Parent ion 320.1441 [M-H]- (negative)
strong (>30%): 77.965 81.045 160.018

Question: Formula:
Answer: C16H23N3O2S
Question: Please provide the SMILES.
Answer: CC(C)C(CNS(=O)(=O)c1cnn(C)c1)Cc1ccccc1
Question: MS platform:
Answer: Bruker timsTOF Pro 2
Question: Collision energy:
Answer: 40 eV
Question: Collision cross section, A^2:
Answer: 179.2
